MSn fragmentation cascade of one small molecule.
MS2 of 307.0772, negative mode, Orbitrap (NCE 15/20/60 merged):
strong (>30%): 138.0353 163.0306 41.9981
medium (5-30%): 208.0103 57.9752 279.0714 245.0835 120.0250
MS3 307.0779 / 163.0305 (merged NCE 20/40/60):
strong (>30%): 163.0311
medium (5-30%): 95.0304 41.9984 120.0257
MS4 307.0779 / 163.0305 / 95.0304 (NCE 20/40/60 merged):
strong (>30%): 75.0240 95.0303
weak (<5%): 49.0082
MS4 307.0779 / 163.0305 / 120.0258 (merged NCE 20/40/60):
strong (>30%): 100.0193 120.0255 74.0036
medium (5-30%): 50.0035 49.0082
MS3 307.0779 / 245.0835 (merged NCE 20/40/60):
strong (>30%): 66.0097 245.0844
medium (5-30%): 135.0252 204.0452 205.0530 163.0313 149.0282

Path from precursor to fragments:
C12H12FN6OS-, minus H2N2S gives C12H10FN4O-
Adduct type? [M-H]-. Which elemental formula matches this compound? C12H13FN6OS. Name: 4-fluoro-N-[(2-propyl-2H-tetrazol-5-yl)carbamothioyl]benzamide. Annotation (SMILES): CCCn1nnc(NC(=S)NC(=O)c2ccc(F)cc2)n1.
